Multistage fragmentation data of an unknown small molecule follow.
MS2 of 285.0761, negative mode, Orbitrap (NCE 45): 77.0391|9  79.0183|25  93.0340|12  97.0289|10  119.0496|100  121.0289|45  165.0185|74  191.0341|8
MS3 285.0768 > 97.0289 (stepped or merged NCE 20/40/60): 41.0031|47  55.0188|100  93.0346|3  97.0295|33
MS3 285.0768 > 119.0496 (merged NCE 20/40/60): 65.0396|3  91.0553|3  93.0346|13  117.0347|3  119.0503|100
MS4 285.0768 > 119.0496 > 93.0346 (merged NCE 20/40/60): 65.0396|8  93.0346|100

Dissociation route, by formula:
C16H13O5- -(C11H8O3)-> C5H5O2-
C16H13O5- -(C8H6O4)-> C8H7O- -(C2H2)-> C6H5O-
Question: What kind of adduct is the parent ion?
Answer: [M-H]-
Question: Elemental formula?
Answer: C16H14O5
Question: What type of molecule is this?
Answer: Phenylpropanoids and polyketides > Flavonoids
Question: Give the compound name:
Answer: Poriol
Question: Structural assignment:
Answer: Cc1c(O)cc2c(c1O)C(=O)CC(c1ccc(O)cc1)O2
Question: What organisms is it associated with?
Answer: Pinus morrisonicola
